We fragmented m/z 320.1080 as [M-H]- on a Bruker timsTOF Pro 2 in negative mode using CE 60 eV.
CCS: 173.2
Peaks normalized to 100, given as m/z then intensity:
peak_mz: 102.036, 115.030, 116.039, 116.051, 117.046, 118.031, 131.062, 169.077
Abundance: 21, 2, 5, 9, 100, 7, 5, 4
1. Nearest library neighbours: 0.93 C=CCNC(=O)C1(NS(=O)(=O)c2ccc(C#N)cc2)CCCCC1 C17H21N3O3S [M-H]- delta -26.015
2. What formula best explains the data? C15H19N3O3S
3. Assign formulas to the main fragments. 102.036 C7H4N-
4. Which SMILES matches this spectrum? CNC(=O)C1(NS(=O)(=O)c2ccc(C#N)cc2)CCCCC1
